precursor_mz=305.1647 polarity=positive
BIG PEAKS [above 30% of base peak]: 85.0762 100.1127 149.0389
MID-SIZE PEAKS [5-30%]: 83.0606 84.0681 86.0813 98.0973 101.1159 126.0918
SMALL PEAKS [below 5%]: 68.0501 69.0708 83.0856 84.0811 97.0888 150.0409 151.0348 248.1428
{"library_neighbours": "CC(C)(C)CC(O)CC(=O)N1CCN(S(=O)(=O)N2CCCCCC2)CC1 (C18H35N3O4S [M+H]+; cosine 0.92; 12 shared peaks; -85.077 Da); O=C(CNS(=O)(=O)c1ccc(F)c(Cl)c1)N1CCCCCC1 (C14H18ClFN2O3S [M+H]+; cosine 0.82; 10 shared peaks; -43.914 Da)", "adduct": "[M+H]+", "neutral_mass": "304.1569", "formula": "C12H24N4O3S", "smiles": "CNC(=O)N1CCN(S(=O)(=O)N2CCC(C)CC2)CC1", "instrument": "Bruker timsTOF Pro 2", "collision_energy": "40 eV", "ccs": "164.9"}
